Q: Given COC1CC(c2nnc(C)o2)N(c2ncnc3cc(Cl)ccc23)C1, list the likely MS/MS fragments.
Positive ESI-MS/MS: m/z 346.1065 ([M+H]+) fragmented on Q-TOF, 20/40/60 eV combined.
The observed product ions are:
strong (>30%): 346.1074 [C16H17ClN5O2+] 236.0587 [C11H11ClN3O+] 204.0328 [C10H7ClN3+]
medium (5-30%): 262.0746 [C13H13ClN3O+] 230.0471 [C12H9ClN3+] 221.0352 220.0274 [C10H7ClN3O+] 209.0479 206.0237 192.0328 [C9H7ClN3+] 165.0215 [C8H6ClN2+] 164.0142
weak (<5%): 222.0318 163.0062 [C8H4ClN2+] 137.0029
CCS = 181.1
